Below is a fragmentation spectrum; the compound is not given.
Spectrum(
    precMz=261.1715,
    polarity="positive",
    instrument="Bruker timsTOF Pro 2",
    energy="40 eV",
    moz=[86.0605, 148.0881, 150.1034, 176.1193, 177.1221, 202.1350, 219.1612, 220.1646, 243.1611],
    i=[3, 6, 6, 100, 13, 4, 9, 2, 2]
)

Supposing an [M+H]+ ion, M works out to 261.1715 - 1.0073 = 260.1642 Da.
Elemental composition C14H20N4O (+2.0 ppm, RDBE 7), picked from 8 formulas within 10 ppm.
Interpretation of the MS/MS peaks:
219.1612 C12H19N4+, loss of ketene (C2H2O)
202.1350 C12H16N3+, loss of C2H5NO
176.1193 C10H14N3+, loss of C4H7NO
150.1034 C8H12N3+, loss of C6H9NO
148.0881 C8H10N3+, loss of C6H11NO
Correct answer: CC(=O)N1CCN(c2ncc3c(n2)CCCC3)CC1 with formula C14H20N4O
